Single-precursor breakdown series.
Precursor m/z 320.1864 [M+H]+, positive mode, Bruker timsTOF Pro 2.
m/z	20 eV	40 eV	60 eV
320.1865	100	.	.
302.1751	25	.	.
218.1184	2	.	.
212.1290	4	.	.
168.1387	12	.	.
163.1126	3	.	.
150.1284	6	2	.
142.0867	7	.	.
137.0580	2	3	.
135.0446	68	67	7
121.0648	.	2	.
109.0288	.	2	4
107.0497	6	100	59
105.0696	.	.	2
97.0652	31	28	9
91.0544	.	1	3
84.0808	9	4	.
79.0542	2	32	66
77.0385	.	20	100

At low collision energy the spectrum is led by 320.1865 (C18H26NO4+); at high energy, 77.0385 (C6H5+) takes over.
{"formula": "C18H25NO4", "smiles": "CC1(C)CN(C(=O)c2ccoc2C2CC2)CC2(CCCOC2)O1"}
